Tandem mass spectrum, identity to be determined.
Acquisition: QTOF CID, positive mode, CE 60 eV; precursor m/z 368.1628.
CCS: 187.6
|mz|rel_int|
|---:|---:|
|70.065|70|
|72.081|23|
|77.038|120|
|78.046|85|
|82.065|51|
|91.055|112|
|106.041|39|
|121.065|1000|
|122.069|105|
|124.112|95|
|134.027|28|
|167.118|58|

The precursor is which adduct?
[M+H]+
Assigned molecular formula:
C17H25N3O4S
Molecular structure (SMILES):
C1CN(C(=O)NCc2ccc(OC)cc2)CC1S(=O)(=O)N1CCCC1
